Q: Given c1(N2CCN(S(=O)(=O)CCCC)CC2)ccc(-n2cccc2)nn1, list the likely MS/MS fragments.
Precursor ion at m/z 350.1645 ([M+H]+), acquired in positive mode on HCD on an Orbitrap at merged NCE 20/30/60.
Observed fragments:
160.0741; 3 = C8H8N4+
161.0820; 29 = C8H9N4+
230.1401; 3 = C12H16N5+
350.1635; 100 = C16H24N5O2S+
